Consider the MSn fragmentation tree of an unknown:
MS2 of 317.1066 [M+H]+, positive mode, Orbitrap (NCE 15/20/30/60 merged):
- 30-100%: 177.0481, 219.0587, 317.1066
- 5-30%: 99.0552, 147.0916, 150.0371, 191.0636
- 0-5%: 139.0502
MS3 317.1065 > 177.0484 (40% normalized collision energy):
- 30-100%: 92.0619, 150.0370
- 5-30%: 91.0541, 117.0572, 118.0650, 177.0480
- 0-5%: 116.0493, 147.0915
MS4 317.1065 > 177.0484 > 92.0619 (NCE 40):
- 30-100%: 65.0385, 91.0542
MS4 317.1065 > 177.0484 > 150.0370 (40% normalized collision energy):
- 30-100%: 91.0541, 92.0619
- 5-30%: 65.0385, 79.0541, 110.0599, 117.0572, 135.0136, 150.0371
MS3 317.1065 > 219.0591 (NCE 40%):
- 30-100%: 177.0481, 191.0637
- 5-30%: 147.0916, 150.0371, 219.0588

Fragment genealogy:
C15H17N4O2S+ -(C6H8N2O2)-> C9H9N2S+ -(CHN)-> C8H8NS+
C15H17N4O2S+ -(C4H6N2O)-> C11H11N2OS+
FORMULA	C15H16N4O2S
SMILES	Cc1cc(NC(=O)CSc2nc3cc(C)c(C)cc3[nH]2)no1
